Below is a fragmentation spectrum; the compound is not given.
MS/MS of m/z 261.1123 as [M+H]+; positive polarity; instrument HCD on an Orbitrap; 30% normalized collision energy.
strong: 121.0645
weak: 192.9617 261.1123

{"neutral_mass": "260.1049", "precursor_ion": "C15H17O4+", "fragments": "121.0645 C8H9O+", "diagnostic_ions": "121.0645 = methoxybenzyl", "formula": "C15H16O4", "rdbe": "8", "class": "Kavalactones", "groups": "methoxy, benzene ring", "name": "7,8-Dihydroyangonin", "smiles": "COc1ccc(CCc2cc(OC)cc(=O)o2)cc1"}
